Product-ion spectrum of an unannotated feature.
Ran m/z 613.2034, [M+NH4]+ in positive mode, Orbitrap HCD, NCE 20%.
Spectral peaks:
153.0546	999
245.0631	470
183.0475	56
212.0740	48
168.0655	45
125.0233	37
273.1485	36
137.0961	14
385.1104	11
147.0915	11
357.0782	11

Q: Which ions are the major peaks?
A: 245.0631 C14H13O2S+, 212.0740 C10H14NO2S+, 183.0475 C9H11O2S+, 168.0655 C8H10NO3+, 153.0546 C8H9O3+
Q: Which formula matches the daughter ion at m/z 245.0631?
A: C14H13O2S+
Q: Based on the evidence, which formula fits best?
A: C31H33NO7S2
Q: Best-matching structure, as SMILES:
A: CCOC(=O)c1ccc(CN(Cc2ccc(-c3cccc(S(C)(=O)=O)c3)cc2)S(=O)(=O)c2c(C)cc(C)cc2C)o1
